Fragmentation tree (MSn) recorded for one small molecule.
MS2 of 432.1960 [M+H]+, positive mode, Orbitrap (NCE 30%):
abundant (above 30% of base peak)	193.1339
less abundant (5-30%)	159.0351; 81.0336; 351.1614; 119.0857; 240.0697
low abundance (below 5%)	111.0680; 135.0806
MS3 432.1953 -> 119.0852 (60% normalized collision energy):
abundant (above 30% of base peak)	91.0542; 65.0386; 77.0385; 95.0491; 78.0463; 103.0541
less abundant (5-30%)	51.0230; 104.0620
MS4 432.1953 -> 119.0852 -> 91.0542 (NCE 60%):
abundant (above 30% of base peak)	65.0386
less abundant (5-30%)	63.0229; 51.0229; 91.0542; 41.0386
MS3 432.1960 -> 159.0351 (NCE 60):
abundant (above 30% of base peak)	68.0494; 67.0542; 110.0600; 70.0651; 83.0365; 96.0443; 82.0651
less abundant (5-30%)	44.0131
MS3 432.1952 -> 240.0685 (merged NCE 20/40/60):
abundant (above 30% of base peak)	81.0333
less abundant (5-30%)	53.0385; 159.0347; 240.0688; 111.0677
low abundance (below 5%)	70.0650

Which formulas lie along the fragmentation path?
C22H30N3O4S+ -(C16H21N2O2)-> C6H9NO2S+
C22H30N3O4S+ -(C11H16N2O)-> C11H14NO3S+
FORMULA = C22H29N3O4S
CLASS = Organooxygen compounds / Ethers
NAME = lafutidine
SMILES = O=C(C[S+]([O-])Cc1ccco1)NCC=CCOc1cc(CN2CCCCC2)ccn1
